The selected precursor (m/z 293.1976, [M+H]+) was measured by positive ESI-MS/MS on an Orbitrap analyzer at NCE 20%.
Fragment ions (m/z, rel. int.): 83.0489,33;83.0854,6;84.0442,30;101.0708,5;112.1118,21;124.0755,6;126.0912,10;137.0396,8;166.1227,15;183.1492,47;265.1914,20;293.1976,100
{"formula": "C15H24N4O2", "smiles": "O=C1C(n2cc(CCCO)nn2)CCN1C1CCCCC1"}
